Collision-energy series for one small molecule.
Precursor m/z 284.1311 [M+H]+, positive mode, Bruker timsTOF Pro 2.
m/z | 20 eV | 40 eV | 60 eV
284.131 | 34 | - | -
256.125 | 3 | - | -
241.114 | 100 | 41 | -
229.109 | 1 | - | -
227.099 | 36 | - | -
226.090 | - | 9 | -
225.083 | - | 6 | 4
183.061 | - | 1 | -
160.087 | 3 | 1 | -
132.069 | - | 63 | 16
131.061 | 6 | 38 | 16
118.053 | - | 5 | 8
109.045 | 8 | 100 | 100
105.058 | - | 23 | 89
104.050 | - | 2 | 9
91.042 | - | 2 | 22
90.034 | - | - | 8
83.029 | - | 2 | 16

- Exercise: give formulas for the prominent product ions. 109.045 C7H6F+
- Anyone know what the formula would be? C15H14FN5
- Connectivity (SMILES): Cn1nnnc1-c1cccc(NCc2ccccc2F)c1
